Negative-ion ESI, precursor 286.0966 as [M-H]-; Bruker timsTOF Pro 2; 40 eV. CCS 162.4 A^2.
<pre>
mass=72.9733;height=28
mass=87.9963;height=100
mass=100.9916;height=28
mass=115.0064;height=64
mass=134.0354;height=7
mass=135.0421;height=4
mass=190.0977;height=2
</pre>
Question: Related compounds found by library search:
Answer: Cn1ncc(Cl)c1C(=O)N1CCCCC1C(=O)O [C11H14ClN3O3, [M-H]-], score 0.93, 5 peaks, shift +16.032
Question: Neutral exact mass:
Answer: 287.1037
Question: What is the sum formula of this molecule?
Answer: C12H18ClN3O3
Question: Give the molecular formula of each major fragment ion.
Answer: 134.0354 C6H4N3O-; 115.0064 C4H4ClN2-; 100.9916 C3H2ClN2-
Question: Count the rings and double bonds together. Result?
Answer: 5
Question: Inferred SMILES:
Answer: CC(C)CC(C(=O)O)N(C)C(=O)c1c(Cl)cnn1C
